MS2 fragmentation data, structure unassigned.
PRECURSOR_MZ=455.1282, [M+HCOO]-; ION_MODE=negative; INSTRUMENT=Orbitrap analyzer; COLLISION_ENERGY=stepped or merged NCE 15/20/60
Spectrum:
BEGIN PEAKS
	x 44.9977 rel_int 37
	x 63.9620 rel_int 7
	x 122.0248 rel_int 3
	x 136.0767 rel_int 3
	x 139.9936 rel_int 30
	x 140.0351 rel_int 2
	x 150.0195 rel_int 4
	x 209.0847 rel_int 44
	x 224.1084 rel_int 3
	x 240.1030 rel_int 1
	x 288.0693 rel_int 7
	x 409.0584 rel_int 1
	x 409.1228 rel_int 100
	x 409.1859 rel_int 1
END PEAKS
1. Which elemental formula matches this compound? C22H22N2O4S
2. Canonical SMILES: COc1ccccc1N(C)S(=O)(=O)c1ccc(C(=O)NCc2ccccc2)cc1
